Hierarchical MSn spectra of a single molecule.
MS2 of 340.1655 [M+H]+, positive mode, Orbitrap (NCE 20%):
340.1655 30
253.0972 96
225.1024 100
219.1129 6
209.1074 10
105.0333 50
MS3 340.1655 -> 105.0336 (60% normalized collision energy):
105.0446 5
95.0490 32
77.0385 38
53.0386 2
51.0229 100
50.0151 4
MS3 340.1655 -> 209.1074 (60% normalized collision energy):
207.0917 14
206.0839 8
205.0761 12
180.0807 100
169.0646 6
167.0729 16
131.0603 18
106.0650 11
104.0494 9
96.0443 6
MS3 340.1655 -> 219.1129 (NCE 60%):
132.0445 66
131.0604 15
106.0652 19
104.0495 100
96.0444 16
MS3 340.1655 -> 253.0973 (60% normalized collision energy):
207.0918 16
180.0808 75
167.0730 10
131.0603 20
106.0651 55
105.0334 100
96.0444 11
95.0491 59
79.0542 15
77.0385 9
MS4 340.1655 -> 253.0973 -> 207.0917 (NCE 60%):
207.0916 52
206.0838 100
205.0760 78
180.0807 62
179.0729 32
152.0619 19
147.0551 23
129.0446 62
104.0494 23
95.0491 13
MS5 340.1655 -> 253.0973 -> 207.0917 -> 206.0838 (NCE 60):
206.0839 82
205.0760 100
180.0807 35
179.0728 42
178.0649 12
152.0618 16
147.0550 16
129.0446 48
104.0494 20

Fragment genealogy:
C19H22N3O3+ -(C12H17N3O2)-> C7H5O+
C19H22N3O3+ -(C5H9NO3)-> C14H13N2+
C19H22N3O3+ -(C7H7NO)-> C12H15N2O2+
C19H22N3O3+ -(C4H9NO)-> C15H13N2O2+ -(CH2O2)-> C14H11N2+ -(H)-> C14H10N2+
1. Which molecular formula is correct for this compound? C19H21N3O3
2. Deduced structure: O=C(NC(Cc1cccnc1)C(=O)NC1CCOC1)c1ccccc1
